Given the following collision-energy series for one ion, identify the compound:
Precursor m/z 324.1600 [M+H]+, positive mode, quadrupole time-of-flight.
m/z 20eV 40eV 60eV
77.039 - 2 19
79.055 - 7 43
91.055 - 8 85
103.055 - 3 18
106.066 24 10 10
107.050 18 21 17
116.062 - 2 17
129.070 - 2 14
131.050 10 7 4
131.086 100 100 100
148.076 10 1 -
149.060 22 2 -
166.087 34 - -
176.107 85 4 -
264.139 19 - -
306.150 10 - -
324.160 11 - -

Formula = C20H21NO3
Smiles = O=C(O)CC(NC(=O)C1CCCc2ccccc21)c1ccccc1
